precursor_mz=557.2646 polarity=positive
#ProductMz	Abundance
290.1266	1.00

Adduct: [2M+Na]+
Neutral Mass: 267.1372
Formula: C16H17N3O
Fragments: 290.1266 C16H17N3NaO+
Instrument: Bruker timsTOF Pro 2
Collision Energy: 20/40/60 eV combined
Ccs: 232.9
